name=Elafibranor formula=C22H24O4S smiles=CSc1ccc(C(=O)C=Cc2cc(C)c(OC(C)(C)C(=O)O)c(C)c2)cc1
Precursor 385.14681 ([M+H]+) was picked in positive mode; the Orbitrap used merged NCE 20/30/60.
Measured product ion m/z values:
Ion m/z,Int.,annotation
44.97943,3,CHS+
79.05419,2,C6H7+
91.05419,4,C7H7+
119.08556,8,C9H11+
122.07264,8,C8H10O+
123.02628,5,C7H7S+
129.06985,2,C10H9+
132.05700,3,C9H8O+
141.03693,2,
147.08046,30,C10H11O+
151.02120,63,C8H7OS+
175.07555,40,C11H11O2+
177.03703,8,C10H9OS+
252.11458,3,C17H16O2+
298.10236,3,C18H18O2S+
299.11009,100,C18H19O2S+
